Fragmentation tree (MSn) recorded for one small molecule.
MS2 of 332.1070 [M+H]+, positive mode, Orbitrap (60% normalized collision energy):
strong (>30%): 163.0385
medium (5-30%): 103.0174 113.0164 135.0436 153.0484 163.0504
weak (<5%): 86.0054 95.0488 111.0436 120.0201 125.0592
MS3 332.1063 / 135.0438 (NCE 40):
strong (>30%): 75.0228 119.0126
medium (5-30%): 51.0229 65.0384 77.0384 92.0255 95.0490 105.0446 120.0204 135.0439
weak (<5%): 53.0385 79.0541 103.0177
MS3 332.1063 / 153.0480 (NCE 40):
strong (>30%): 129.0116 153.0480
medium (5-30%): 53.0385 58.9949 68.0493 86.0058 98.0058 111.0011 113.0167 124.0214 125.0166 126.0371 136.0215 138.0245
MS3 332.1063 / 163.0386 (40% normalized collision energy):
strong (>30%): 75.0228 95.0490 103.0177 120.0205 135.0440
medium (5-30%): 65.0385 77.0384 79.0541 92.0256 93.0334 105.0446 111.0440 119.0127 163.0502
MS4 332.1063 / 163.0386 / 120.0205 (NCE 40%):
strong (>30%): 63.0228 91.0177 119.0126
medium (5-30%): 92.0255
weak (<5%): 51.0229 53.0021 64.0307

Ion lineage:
C16H18N3O3S+, minus C8H11N3OS gives C8H7O2+
C16H18N3O3S+, minus C9H9NO3 gives C7H9N2S+
C16H18N3O3S+, minus C7H11N3S gives C9H7O3+, minus C2H3O gives C7H4O2+
1. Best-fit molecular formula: C16H17N3O3S
2. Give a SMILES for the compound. COC(=O)c1ccc(C(=O)NC2CCN(c3nccs3)C2)cc1
